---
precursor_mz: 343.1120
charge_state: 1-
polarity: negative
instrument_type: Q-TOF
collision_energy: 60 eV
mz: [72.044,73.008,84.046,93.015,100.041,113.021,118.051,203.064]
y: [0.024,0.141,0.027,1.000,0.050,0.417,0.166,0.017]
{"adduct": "[M-H]-", "formula": "C15H18F2N2O5", "groups": "carboxylic acid, amide, alcohol, benzene ring, aryl fluoride", "smiles": "CC(O)(CNC(=O)CCCNC(=O)c1ccc(F)cc1F)C(=O)O"}
